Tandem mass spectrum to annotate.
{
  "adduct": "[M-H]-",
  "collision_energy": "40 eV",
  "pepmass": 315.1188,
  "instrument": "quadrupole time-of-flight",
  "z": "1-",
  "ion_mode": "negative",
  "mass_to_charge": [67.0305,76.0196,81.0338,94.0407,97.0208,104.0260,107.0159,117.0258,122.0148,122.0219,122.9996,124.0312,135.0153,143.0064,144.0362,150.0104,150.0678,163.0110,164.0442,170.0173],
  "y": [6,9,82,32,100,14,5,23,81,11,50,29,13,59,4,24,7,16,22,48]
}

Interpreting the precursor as [M-H]- gives M = 315.1188 + 1.0073, i.e. 316.1261 Da.
Neutral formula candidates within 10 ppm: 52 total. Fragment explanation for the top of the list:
C12H15F3N6O +0.4 ppm, 98%
C14H21FN2O3S +1.2 ppm, 92%
C14H19ClF2N4 -1.8 ppm, 94%
Preferred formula C12H15F3N6O -- +0.4 ppm, RDBE 7, strongest fragment support.
Sub-formulas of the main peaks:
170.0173 C6H2F2N3O-, loss of C6H12FN3
150.0104 C6HFN3O-, loss of C6H13F2N3
124.0312 C5H3FN3-, loss of C7H11F2N3O
122.0148 C5HFN3-, loss of C7H13F2N3O
94.0407 C4H4N3-, loss of C8H10F3N3O
Substructures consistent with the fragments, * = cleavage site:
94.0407 *Cn1cc(N*)cn1
The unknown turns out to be 1-[1-(2,2,2-trifluoroethyl)-1H-pyrazol-4-yl]-3-(1,3,5-trimethyl-1H-pyrazol-4-yl)urea; its formula is C12H15F3N6O and its SMILES is Cc1nn(C)c(C)c1NC(=O)Nc1cnn(CC(F)(F)F)c1.
Exact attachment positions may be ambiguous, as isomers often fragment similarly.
